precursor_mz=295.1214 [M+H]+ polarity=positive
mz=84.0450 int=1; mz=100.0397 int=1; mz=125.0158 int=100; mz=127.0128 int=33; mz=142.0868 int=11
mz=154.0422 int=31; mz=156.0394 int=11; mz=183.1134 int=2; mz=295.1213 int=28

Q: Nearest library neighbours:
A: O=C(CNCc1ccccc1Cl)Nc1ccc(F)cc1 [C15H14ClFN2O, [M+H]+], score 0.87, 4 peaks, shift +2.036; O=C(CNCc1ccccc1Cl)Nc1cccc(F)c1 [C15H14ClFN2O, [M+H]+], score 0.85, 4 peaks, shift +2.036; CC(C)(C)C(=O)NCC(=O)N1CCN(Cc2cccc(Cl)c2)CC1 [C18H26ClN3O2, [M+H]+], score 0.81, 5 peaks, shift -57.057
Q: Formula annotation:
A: C15H19ClN2O2
Q: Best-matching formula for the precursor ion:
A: C15H20ClN2O2+
Q: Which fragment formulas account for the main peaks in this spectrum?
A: 154.0422 C8H9ClN+; 142.0868 C7H12NO2+; 125.0158 C7H6Cl+
Q: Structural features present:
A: amide; lactam; benzene ring; aryl chloride
Q: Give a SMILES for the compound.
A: CC(C)NC(=O)C1CC(=O)N(Cc2ccccc2Cl)C1
Q: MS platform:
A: Bruker timsTOF Pro 2
Q: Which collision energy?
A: 20 eV
Q: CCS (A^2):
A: 168.5
